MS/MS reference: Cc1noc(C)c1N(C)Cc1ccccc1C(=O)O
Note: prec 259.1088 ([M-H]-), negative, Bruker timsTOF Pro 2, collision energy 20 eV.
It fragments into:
176.0722 | 100
158.0613 | 89
146.0614 | 20
200.0722 | 19
91.0556 | 17
259.1091 | 12
174.0562 | 12
148.0767 | 10
131.0464 | 9
144.0456 | 4
132.0818 | 4
134.0368 | 3
199.0871 | 3
172.0521 | 3
172.0756 | 2
Collision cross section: 160.3
